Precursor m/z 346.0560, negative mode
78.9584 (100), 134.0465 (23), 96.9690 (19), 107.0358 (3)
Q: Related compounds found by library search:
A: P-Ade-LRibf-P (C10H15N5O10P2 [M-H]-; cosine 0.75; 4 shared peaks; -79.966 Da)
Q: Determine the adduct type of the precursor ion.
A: [M-H]-
Q: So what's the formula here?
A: C10H14N5O7P
Q: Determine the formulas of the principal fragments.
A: 96.9690 H2O4P-, 78.9584 O3P-
Q: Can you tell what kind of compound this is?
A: Purine ribonucleotides
Q: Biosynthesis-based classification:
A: Carbohydrates > Nucleosides > Purine nucleos(t)ides
Q: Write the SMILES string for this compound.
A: Nc1ncnc2c1ncn2C1OC(COP(=O)(O)O)C(O)C1O
Q: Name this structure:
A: 5'-adenylic acid
Q: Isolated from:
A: Homo sapiens, Caenorhabditis elegans, among others
Q: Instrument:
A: Orbitrap ID-X
Q: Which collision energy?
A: NCE 60%
